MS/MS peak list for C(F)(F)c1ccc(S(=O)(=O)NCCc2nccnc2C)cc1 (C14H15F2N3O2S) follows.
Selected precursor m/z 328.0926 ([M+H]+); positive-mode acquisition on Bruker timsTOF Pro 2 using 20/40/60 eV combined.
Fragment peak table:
93.0453 91
106.0533 34
107.0610 36
108.0688 93
109.0766 201
119.0613 27
121.0769 501
127.0361 367
134.0721 148
135.0793 88
136.0567 32
155.0423 41
175.0031 22
190.9981 52
244.1255 159
328.0937 999
